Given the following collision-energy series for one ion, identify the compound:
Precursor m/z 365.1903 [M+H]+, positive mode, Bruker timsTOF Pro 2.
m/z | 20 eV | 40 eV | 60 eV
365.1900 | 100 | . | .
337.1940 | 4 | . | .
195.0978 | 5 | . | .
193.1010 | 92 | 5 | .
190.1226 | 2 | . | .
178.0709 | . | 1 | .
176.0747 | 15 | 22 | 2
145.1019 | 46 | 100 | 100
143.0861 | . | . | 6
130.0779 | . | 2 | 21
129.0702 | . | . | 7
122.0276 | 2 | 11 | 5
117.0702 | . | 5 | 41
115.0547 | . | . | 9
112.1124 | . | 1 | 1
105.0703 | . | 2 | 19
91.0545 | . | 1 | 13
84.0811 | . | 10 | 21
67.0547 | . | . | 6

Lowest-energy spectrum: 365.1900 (C19H29N2O3S+) on top. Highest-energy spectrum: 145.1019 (C11H13+) on top.
1. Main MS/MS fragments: 176.0747 C7H14NO2S+, 145.1019 C11H13+, 130.0779 C10H10+, 122.0276 C3H8NO2S+, 117.0702 C9H9+, 105.0703 C8H9+, 91.0545 C7H7+, 84.0811 C5H10N+
2. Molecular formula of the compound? C19H28N2O3S
3. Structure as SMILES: CCS(=O)(=O)N1CCC(NC(=O)Cc2ccc3c(c2)CCCC3)CC1
